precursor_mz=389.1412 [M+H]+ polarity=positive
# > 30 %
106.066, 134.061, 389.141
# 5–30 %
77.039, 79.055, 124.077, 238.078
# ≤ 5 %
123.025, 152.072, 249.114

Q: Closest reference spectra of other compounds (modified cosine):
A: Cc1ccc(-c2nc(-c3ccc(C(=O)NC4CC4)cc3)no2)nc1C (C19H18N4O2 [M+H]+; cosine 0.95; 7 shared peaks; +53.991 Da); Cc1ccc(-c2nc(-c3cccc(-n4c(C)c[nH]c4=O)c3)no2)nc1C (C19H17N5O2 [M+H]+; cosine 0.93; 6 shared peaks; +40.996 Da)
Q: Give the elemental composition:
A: C22H17FN4O2
Q: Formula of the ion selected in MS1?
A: C22H18FN4O2+
Q: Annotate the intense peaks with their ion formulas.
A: 238.078 C14H9FN3+; 79.055 C6H7+
Q: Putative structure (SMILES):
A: Cc1ccc(-c2nc(-c3cccc(NC(=O)c4ccccc4F)c3)no2)nc1C
Q: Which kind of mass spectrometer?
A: Bruker timsTOF Pro 2
Q: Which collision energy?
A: 20/40/60 eV combined
Q: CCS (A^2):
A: 201.1
